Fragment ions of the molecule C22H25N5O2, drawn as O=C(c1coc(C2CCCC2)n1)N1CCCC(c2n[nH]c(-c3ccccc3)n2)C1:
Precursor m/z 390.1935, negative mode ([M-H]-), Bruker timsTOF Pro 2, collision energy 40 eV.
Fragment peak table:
170.0714:4[C10H8N3-] 183.0800:8 196.0880:2[C12H10N3-] 225.1145:66[C13H13N4-] 227.1303:100[C13H15N4-] 295.1197:2[C16H15N4O2-] 390.1937:69[C22H24N5O2-]
CCS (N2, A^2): 199.7
